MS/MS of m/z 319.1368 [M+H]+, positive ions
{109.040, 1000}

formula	C16H16F2N4O
smiles	Cc1cc(-c2nc(-c3ccc(F)c(F)c3)no2)nn1C(C)(C)C
instrument	Bruker timsTOF Pro 2
collision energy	60 eV
ccs	177.1
